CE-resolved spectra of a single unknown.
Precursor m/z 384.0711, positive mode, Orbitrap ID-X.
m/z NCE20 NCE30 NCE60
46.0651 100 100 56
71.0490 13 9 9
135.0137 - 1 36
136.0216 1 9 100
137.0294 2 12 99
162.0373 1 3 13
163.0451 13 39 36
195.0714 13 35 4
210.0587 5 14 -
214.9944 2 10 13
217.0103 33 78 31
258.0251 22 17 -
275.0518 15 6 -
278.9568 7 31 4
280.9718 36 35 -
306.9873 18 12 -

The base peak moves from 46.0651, C2H8N+, at the lowest energy to 136.0216, C7H6NS+, at the highest.
Q: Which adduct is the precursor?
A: [M+H]+
Q: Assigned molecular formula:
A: C12H21N3O5S3
Q: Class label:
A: Thienothiazines
Q: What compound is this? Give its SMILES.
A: CCNC1CN(CCCOC)S(=O)(=O)c2sc(S(N)(=O)=O)cc21
Q: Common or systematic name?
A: Brinzolamide
